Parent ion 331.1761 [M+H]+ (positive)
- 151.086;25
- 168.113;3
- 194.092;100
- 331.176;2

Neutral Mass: 330.1692
Formula: C17H22N4O3
Name: 4-(5-AMINO-1,2-OXAZOL-3-YL)-N-(2-METHOXY-5-METHYLPHENYL)PIPERIDINE-1-CARBOXAMIDE
Smiles: COc1ccc(C)cc1NC(=O)N1CCC(c2cc(N)on2)CC1
Instrument: Orbitrap ID-X
Collision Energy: NCE 20
